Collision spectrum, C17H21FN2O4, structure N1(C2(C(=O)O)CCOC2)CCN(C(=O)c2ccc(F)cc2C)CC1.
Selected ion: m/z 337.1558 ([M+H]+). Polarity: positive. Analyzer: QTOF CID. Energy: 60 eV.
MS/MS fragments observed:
83.030 / 168 | 89.039 / 22 | 109.045 / 999 = C7H6F+ | 137.040 / 350 = C8H6FO+
Ion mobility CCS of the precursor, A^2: 180.4
